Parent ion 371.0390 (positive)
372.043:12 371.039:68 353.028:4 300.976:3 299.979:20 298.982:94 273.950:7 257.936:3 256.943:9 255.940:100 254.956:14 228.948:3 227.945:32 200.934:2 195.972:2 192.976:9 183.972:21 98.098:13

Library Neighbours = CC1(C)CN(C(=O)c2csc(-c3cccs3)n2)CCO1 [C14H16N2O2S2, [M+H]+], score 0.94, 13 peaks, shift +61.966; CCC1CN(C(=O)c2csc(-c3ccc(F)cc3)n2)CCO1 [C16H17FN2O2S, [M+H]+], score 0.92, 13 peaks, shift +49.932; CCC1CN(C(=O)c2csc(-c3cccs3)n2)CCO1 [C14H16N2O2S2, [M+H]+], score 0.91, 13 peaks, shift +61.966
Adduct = [M+H]+
Candidate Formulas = C10H5F3N10OS (-0.9 ppm), C16H16Cl2N2O2S (+2.1 ppm), C12H16FO8PS (+8.0 ppm), C11H18ClF3O4S2 (+8.1 ppm); 194 CHNOPSFCl formulas within 10 ppm
Formula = C16H16Cl2N2O2S
Smiles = CC1(C)CN(C(=O)c2csc(-c3ccc(Cl)c(Cl)c3)n2)CCO1
Name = 4-[2-(3,4-dichlorophenyl)-1,3-thiazole-4-carbonyl]-2,2-dimethylmorpholine
Instrument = Bruker timsTOF Pro 2
Collision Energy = 20/40/60 eV combined
Ccs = 186.8
